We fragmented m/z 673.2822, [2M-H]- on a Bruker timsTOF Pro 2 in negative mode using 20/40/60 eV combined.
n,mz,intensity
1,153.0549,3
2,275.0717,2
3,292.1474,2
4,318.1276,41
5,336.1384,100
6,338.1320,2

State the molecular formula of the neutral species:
C18H24ClNO3
PRECURSOR_FORMULA:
C36H47Cl2N2O6-
Determine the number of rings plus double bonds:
7
Resolved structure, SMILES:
CC(C)C(NC(=O)C1CCC(C(=O)O)CC1)c1ccc(Cl)cc1
